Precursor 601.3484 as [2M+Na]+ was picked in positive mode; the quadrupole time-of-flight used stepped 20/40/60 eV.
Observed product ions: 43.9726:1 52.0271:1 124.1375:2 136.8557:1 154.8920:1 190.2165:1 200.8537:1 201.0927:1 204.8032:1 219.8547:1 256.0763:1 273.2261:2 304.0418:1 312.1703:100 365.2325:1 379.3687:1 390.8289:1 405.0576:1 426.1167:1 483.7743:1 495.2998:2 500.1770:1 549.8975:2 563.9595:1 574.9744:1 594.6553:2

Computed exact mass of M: 289.1790. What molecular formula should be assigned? C16H23N3O2. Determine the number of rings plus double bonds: 7. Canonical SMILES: COc1ccccc1N1CCN(C(=O)C2CCCN2)CC1. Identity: 1-(2-methoxyphenyl)-4-[(2S)-pyrrolidine-2-carbonyl]piperazine.
